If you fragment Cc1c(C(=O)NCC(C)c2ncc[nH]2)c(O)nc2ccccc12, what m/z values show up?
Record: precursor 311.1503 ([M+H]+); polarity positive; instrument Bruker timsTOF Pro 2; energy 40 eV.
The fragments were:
97.0767	23
109.0768	371
126.1035	104
130.0661	241
186.0557	999
